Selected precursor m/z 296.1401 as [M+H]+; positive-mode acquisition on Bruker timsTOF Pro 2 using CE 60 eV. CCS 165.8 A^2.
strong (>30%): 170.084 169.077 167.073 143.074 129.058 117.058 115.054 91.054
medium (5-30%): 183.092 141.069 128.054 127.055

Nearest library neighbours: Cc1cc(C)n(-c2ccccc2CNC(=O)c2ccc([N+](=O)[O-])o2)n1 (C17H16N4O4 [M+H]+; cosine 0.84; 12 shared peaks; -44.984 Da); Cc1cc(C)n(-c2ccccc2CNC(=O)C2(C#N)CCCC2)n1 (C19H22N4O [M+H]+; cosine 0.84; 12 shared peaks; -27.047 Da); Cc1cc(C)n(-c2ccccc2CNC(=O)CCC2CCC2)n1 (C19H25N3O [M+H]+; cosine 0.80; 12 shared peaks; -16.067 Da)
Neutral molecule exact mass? 295.1321
Possible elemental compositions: C10H17N9S (+0.2 ppm), C17H17N3O2 (+2.5 ppm), C9H22ClN7S (-6.0 ppm), C10H22FN5S2 (+9.3 ppm), C12H15F2N7 (-9.7 ppm); 23 CHNOPSFCl formulas within 10 ppm
Candidate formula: C17H17N3O2
Calculated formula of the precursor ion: C17H18N3O2+
Molecule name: N-{[2-(3,5-dimethyl-1H-pyrazol-1-yl)phenyl]methyl}furan-2-carboxamide
Putative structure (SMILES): Cc1cc(C)n(-c2ccccc2CNC(=O)c2ccco2)n1
